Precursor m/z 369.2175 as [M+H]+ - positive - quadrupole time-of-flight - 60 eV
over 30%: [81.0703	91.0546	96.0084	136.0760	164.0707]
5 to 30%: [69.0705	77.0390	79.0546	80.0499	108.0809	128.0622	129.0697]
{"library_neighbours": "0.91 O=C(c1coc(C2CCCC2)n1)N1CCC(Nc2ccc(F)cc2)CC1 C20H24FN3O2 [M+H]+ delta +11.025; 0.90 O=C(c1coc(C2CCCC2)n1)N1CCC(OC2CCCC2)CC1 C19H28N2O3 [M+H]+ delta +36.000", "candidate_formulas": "C22H28N2O3 (+0.6 ppm), C20H33O4P (-3.9 ppm), C22H31ClF2 (+5.4 ppm), C19H38Cl2S (+8.4 ppm); 46 CHNOPSFCl formulas within 10 ppm", "formula": "C22H28N2O3", "fragments": "164.0707 C9H10NO2+, 136.0760 C8H10NO+, 108.0809 C7H10N+, 96.0084 C4H2NO2+, 91.0546 C7H7+, 81.0703 C6H9+, 80.0499 C5H6N+, 79.0546 C6H7+", "rdbe": "10", "smiles": "C1CCC(c2nc(C(=O)N3CCC(CO)(Cc4ccccc4)CC3)co2)C1", "name": "[4-benzyl-1-(2-cyclopentyl-1,3-oxazole-4-carbonyl)piperidin-4-yl]methanol"}
